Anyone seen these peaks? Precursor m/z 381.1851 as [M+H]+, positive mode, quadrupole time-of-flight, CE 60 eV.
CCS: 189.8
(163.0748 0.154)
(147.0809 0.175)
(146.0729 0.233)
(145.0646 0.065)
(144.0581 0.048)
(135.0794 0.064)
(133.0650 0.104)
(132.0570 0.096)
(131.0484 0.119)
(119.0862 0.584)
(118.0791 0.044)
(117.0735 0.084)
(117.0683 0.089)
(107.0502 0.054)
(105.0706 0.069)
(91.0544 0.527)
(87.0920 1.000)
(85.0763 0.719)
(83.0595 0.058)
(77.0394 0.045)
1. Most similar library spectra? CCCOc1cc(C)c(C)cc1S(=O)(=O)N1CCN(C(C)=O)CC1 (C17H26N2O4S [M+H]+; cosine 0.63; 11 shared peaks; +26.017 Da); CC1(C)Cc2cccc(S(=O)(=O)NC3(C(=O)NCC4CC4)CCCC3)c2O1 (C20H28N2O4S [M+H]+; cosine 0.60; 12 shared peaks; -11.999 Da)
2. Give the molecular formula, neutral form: C19H28N2O4S
3. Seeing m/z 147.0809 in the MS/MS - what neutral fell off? C9H18N2O3S
4. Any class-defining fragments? 91.0544 = benzyl/tropylium
5. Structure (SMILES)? c1ccc2c(c1S(=O)(=O)N1CCN(C(=O)C(C)(C)C)CC1)OC(C)(C)C2
